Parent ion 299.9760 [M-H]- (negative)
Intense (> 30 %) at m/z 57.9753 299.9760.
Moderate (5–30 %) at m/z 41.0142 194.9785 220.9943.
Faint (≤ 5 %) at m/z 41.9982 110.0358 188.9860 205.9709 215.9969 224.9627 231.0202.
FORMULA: C11H9Cl2N3OS
SMILES: Cc1n[nH]c(SCc2ccc(Cl)cc2Cl)nc1=O
INSTRUMENT: Orbitrap ID-X, MSn scans merged into one pseudo-MS2
COLLISION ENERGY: stepped or merged NCE 20/30/40/60
